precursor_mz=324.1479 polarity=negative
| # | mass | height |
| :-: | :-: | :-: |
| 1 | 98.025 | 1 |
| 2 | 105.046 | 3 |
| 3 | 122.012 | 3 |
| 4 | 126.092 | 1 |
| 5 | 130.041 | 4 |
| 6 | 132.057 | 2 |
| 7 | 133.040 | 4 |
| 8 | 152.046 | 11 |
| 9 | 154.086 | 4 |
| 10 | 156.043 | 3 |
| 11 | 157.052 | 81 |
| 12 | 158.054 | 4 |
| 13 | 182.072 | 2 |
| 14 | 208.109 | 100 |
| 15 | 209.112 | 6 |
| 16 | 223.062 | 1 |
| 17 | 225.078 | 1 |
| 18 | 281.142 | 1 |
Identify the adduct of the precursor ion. [M-H]-. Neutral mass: 325.1539. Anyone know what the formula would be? C17H19N5O2. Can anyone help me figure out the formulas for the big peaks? 208.109 C10H14N3O2-, 157.052 C8H5N4-, 152.046 C6H6N3O2-. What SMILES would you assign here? CC(C)(C)N1CC(c2nc(-c3nccc4[nH]ccc34)no2)CC1=O. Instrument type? Bruker timsTOF Pro 2. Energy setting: 40 eV. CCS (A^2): 187.9.
